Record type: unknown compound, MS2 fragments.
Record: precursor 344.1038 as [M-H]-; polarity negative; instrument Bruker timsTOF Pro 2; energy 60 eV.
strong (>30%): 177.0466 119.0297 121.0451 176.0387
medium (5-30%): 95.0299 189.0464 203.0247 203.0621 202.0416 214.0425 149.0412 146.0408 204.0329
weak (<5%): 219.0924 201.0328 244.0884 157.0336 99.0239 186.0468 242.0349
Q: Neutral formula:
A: C15H15F4N3O2
Q: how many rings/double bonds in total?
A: 8
Q: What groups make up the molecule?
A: amide, benzene ring, pyrazole, trifluoromethyl, aryl fluoride
Q: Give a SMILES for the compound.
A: CC(C)n1[nH]c(-c2ccc(F)cc2)c(C(=O)NCC(F)(F)F)c1=O
Q: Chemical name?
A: 5-(4-fluorophenyl)-3-oxo-2-(propan-2-yl)-N-(2,2,2-trifluoroethyl)-2,3-dihydro-1H-pyrazole-4-carboxamide
